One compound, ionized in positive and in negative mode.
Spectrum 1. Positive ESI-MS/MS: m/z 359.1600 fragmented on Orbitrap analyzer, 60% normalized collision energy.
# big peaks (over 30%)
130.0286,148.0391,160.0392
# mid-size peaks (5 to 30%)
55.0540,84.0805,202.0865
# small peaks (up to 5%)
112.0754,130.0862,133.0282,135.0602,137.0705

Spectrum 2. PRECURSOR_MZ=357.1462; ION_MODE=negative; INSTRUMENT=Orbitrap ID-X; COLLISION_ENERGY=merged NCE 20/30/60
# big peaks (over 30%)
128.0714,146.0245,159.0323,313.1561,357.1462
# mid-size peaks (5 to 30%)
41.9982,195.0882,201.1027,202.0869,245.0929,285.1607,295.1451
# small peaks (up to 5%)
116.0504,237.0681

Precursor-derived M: 358.1527 from 359.1600 as [M+H]+; 358.1535 from 357.1462 as [M-H]-.
Formula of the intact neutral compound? C19H22N2O5
For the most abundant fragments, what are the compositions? from the [M-H]- precursor, 313.1561 C18H21N2O3-, 202.0869 C12H12NO2-, 159.0323 C9H5NO2-, 146.0245 C8H4NO2-, 128.0714 C6H10NO2-
Candidate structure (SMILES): C1(=O)c2ccccc2C(=O)N1C(C(=O)N1CCC(C)(C(=O)O)C1)C(C)C
